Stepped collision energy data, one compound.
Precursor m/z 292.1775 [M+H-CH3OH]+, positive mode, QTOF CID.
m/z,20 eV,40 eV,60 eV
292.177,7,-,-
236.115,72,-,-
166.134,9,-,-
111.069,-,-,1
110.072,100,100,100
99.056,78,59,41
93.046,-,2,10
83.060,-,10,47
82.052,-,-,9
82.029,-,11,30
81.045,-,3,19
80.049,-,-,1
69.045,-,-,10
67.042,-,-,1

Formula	C15H25N5O3
Smiles	O=C(CC1(n2cnnn2)CCOCC1)NC1CCCCCC1O
